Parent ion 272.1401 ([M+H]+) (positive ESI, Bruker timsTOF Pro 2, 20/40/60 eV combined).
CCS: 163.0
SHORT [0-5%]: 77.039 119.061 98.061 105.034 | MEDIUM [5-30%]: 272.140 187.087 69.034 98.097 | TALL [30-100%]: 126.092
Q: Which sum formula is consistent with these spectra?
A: C15H17N3O2
Q: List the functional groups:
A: lactam; benzene ring
Q: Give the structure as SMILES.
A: CCC(c1nnc(-c2ccccc2)o1)N1CCCC1=O
Q: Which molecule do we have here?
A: 1-[1-(5-phenyl-1,3,4-oxadiazol-2-yl)propyl]pyrrolidin-2-one
